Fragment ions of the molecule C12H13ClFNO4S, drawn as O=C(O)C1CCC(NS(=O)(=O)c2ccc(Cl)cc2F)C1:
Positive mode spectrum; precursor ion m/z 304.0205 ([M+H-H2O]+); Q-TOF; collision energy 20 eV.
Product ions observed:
95.0498 Th, 0.09
137.0607 Th, 0.22
144.9867 Th, 0.03
192.9520 Th, 1.00 C6H3ClFO2S+
209.9777 Th, 0.15 C9H5ClNOS+
304.0214 Th, 0.61 C12H12ClFNO3S+
Collision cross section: 164.7
